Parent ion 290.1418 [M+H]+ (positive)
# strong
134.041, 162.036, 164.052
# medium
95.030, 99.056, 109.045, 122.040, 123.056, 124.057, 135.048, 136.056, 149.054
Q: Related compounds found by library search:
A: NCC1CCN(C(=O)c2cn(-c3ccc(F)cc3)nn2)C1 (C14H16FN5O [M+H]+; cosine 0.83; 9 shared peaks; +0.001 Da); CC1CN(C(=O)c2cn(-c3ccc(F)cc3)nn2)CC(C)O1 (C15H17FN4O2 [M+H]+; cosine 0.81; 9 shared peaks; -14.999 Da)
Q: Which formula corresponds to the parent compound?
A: C14H16FN5O
Q: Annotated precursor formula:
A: C14H17FN5O+
Q: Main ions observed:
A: 109.045 C7H6F+; 99.056 C4H7N2O+; 95.030 C6H4F+
Q: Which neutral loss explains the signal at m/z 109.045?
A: C7H11N5O
Q: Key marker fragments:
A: 109.045 = fluorobenzyl
Q: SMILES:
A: N1CCC(N(C)C(=O)c2cn(-c3ccc(F)cc3)nn2)C1
Q: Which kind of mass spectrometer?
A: Bruker timsTOF Pro 2
Q: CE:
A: 40 eV
Q: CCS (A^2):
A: 173.1
